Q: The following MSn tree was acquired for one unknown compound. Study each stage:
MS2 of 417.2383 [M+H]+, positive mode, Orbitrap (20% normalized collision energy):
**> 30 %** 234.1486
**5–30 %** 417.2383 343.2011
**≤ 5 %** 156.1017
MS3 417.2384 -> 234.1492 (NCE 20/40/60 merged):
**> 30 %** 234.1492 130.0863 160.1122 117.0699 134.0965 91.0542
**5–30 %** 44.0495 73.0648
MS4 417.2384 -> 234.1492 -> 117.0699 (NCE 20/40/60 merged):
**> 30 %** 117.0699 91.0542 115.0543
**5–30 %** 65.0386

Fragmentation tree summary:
C23H33N2O5+ -(C9H13NO3)-> C14H20NO2+ -(C5H11NO2)-> C9H9+
- What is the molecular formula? C23H32N2O5
- Canonical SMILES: CCOC(=O)C(CCc1ccccc1)NC(C)C(=O)N1C(C(=O)O)CC2CCCC21
- Structure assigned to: Ramipril (Altace)
